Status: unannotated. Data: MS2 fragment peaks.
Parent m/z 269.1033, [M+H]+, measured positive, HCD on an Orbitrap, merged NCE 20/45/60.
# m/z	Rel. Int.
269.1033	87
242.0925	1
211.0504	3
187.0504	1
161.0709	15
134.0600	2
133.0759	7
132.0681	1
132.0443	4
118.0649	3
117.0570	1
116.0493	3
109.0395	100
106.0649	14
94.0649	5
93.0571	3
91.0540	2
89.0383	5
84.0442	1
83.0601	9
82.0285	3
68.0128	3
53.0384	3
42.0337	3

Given [M+H]+, one obtains M = 269.1033 - 1.0073 = 268.0960 Da.
The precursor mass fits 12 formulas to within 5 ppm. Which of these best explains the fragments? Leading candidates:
C14H12N4O2 0.0 ppm, 100%
C6H14ClFN8O -1.1 ppm, 48%
C11H13FN4O3 -4.3 ppm, 99%
C9H12F4N4O +4.8 ppm, 76%
C14H12N4O2 (0.0 ppm, RDBE 11) gives the best fit to the product ions.
Formulas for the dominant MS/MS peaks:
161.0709 C9H9N2O+, loss of C5H4N2O
133.0759 C8H9N2+, loss of C6H4N2O2
109.0395 C5H5N2O+, loss of C9H8N2O
94.0649 C6H8N+, loss of C8H5N3O2
93.0571 C6H7N+, loss of C8H6N3O2
83.0601 C4H7N2+, loss of C10H6N2O2
68.0128 C3H2NO+, loss of C11H11N3O
So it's Cc1[nH]ncc1C(=O)Nc1cccc(-c2cnco2)c1, which fits C14H12N4O2.
